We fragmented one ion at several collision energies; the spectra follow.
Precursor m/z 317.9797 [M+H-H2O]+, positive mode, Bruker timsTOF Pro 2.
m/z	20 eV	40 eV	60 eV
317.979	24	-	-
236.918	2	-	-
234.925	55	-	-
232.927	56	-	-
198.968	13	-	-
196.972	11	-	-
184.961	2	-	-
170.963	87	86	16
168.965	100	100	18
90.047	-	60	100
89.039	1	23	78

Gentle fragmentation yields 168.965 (C7H6Br+) as the main ion, while stronger fragmentation makes 90.047 (C7H6+) the main ion.
FRAGMENTS	232.927 C7H6BrO2S+; 168.965 C7H6Br+; 90.047 C7H6+; 89.039 C7H5+
FORMULA	C11H14BrNO4S
SMILES	Cc1ccc(Br)cc1S(=O)(=O)NCCCC(=O)O
